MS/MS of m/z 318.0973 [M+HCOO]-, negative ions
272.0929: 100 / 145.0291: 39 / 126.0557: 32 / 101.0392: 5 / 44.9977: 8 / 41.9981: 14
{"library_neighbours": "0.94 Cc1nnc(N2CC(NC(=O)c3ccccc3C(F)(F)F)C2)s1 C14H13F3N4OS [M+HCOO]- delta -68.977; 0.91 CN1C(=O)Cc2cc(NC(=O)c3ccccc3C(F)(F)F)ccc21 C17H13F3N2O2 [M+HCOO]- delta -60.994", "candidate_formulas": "C16H16FNS (+1.3 ppm), C7H19N3O6S (-1.3 ppm), C6H14F3N7S (+2.7 ppm), C15H15NO4 (-3.7 ppm), C9H20ClNO6 (+4.3 ppm); 13 CHNOPSFCl formulas within 5 ppm", "formula": "C15H15NO4", "smiles": "O=C(NCC1(O)CCC1)c1cc(=O)c2ccccc2o1", "instrument": "Orbitrap ID-X", "collision_energy": "stepped or merged NCE 15/20/60"}
